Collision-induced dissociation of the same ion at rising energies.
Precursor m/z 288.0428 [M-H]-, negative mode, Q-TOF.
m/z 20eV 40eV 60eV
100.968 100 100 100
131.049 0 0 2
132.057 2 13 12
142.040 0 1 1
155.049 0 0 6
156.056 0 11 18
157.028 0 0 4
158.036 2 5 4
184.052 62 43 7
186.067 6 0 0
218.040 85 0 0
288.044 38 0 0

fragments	218.040 C10H8N3OS-; 156.056 C9H6N3-; 132.057 C7H6N3-; 100.968 CF3S-
formula	C11H10F3N3OS
smiles	CC(SC(F)(F)F)C(=O)Nc1cccc2cn[nH]c12
